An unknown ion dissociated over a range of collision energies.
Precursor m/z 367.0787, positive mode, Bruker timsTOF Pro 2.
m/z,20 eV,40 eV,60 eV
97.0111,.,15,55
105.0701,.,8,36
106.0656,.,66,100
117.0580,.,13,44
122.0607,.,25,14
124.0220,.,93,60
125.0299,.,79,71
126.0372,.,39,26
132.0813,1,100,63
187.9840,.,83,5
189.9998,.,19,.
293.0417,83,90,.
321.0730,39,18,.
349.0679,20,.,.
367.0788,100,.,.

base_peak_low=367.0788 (C16H19N2O4S2+); base_peak_high=106.0656 (C7H8N+)
{"adduct": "[M+H]+", "fragments": "349.0679 C16H17N2O3S2+; 321.0730 C15H17N2O2S2+; 293.0417 C13H13N2O2S2+; 189.9998 C6H8NO2S2+; 187.9840 C6H6NO2S2+; 132.0813 C9H10N+; 126.0372 C6H8NS+; 125.0299 C6H7NS+", "formula": "C16H18N2O4S2", "smiles": "CC(Cc1ccc(NS(=O)(=O)c2cnc(C3CC3)s2)cc1)C(=O)O"}
